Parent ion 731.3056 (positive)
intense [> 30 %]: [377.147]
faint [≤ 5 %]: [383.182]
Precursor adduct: [2M+Na]+
MolecularFormula: C20H22N2O4
MS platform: Bruker timsTOF Pro 2
Collision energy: stepped 20/40/60 eV
Collision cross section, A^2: 268.4
